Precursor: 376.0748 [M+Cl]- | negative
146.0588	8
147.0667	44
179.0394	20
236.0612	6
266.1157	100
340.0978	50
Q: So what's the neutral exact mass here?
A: 341.1059
Q: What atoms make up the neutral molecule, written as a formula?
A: C15H15N7OS
Q: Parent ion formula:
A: C15H15ClN7OS-
Q: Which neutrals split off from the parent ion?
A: ClH (hydrogen chloride) to 340.0978
Q: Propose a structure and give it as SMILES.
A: Cc1cc(C)n2nc(SCC(=O)NN=Cc3cccnc3)nc2n1
Q: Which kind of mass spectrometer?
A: Orbitrap ID-X, MSn scans merged into one pseudo-MS2
Q: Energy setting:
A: merged NCE 15/20/40/60
